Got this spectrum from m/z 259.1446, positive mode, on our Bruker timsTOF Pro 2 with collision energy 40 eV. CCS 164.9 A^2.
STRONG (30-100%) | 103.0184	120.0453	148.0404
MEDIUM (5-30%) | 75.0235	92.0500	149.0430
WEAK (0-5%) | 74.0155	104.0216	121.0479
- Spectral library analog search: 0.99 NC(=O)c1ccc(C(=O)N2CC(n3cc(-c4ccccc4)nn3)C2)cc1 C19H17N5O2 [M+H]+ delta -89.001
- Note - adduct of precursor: [M+H]+
- neutral_monoisotopic_mass: 258.1368
- What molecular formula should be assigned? C15H18N2O2
- Proposed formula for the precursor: C15H19N2O2+
- Which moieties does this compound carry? amide, benzene ring
- Name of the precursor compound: N1-{1'-methyl-[1,1'-bi(cyclopropane)]-1-yl}benzene-1,4-dicarboxamide
- Output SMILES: CC1(C2(NC(=O)c3ccc(C(N)=O)cc3)CC2)CC1
